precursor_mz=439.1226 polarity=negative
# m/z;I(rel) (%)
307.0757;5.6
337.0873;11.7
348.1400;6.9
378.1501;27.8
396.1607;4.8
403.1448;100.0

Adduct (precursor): [M+Cl]-. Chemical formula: C24H21FN2O3. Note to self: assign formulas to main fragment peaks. 403.1448 C24H20FN2O3-; 378.1501 C23H21FNO3-; 348.1400 C22H19FNO2-. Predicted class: Benzenoids / Naphthalenes. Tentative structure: CC(C(=O)Nc1cc(C#N)ccc1CCCC(=O)O)c1ccc(F)c2ccccc12. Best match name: ONO-AE3-208. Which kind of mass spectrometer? Orbitrap ID-X. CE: 20% (normalized).
